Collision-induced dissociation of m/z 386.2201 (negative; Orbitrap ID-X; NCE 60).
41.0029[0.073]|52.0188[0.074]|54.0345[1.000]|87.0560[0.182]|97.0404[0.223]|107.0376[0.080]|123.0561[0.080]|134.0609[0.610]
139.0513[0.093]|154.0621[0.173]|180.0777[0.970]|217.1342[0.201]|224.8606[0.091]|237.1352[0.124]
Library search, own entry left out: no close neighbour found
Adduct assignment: [M-H]-
Formula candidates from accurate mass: C20H29N5O3 (+0.9 ppm), C13H35ClN7O2P (-1.2 ppm), C20H37NO2S2 (+2.1 ppm), C15H29F4N5O2 (+4.2 ppm); 22 CHNOPSFCl formulas within 5 ppm
What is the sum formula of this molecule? C20H29N5O3
PRECURSOR_FORMULA: C20H28N5O3-
Which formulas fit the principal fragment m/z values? 237.1352 C11H17N4O2-, 217.1342 C13H17N2O-, 180.0777 C8H10N3O2-, 154.0621 C6H8N3O2-, 139.0513 C6H7N2O2-, 134.0609 C8H8NO-, 97.0404 C4H5N2O-, 54.0345 C3H4N-
Predicted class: Piperazines
Give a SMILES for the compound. COc1ccccc1N1CCN(CCCNc2cc(=O)n(C)c(=O)n2C)CC1
Name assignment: urapidil
